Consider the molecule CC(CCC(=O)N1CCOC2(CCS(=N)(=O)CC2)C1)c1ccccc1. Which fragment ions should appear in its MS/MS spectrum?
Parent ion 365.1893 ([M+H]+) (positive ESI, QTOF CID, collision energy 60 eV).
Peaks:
128.062	100	C10H8+
91.055	57	C7H7+
143.086	49	C11H11+
105.070	34	C8H9+
112.076	19	C6H10NO+
127.055	18	C10H7+
105.034	15
77.039	12	C6H5+
CCS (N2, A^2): 186.8
